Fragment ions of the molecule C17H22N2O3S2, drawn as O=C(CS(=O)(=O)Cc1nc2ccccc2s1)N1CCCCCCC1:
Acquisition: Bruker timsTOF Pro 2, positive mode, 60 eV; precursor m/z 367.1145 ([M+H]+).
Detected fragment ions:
strong (>30%): 148.022 [C8H6NS+] 149.030 [C8H7NS+]
medium (5-30%): 104.050 108.003 109.011 121.011 150.018 162.038
weak (<5%): 117.058 151.025 190.033
CCS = 182.0
